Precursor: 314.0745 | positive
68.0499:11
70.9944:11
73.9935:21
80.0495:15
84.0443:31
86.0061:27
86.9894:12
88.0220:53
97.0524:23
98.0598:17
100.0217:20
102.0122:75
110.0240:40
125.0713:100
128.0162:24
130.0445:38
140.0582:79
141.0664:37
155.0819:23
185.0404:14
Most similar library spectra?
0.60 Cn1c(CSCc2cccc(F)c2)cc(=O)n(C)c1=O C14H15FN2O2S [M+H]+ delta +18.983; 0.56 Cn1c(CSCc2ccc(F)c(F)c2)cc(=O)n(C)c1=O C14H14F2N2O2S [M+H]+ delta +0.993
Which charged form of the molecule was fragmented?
[M+H]+
Identify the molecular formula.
C11H15N5O2S2
Which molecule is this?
6-({[5-(ethylamino)-1,3,4-thiadiazol-2-yl]sulfanyl}methyl)-1,3-dimethyl-1,2,3,4-tetrahydropyrimidine-2,4-dione
Proposed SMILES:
s1c(NCC)nnc1SCc1cc(=O)n(C)c(=O)n1C
Instrument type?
Bruker timsTOF Pro 2
Which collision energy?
60 eV
CCS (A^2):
165.9
